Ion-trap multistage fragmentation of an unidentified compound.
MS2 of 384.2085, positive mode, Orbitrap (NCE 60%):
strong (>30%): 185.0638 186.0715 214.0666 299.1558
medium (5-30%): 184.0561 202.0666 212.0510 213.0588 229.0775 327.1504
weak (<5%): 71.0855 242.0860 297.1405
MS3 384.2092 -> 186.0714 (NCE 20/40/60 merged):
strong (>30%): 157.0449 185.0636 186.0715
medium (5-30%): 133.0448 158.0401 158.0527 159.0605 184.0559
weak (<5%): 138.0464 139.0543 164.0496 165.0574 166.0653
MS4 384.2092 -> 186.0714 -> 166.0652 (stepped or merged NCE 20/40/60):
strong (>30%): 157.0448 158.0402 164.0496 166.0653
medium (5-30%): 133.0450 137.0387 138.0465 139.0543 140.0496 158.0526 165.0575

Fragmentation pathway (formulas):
C22H27FN3O2+ -(C10H18N2O2)-> C12H9FN+ -(FH)-> C12H8N+
Note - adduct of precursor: [M+H]+
Write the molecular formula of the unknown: C22H26FN3O2
Structure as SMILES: Cc1c(F)cc(C(=O)NC2CC2)cc1-c1ccc(C(=O)NCC(C)(C)C)cn1
Proposed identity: Losmapimod
